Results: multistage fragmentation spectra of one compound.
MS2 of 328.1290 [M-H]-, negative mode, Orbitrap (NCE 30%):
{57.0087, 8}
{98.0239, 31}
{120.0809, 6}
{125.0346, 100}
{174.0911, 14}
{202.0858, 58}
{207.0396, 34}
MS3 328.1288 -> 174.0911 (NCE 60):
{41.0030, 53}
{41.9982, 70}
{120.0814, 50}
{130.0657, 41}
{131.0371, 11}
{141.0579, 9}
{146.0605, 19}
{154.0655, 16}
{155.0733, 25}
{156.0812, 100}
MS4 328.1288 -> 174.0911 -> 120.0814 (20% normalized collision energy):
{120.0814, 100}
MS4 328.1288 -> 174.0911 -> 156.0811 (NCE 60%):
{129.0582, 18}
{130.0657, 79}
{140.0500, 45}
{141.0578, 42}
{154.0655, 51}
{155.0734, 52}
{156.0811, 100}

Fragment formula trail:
C17H18N3O4- -(C6H6N2O3)-> C11H12NO- -(C3H2O)-> C8H10N-
C17H18N3O4- -(C6H6N2O3)-> C11H12NO- -(H2O)-> C11H10N-
Formula	C17H19N3O4
Smiles	Cc1ccc(NC(=O)CCC(=O)NNC(=O)c2ccco2)c(C)c1
